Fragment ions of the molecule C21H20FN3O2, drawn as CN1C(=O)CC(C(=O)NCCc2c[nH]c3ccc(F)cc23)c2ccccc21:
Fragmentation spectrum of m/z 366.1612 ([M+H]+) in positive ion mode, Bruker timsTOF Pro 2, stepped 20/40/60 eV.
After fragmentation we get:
{{162.072, 1.000}, {160.076, 0.504}, {366.162, 0.344}, {132.081, 0.153}, {161.070, 0.100}, {115.055, 0.100}, {117.058, 0.067}, {142.066, 0.046}, {135.061, 0.044}, {205.098, 0.043}, {145.050, 0.042}, {188.072, 0.036}}
Ion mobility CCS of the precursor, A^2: 178.5
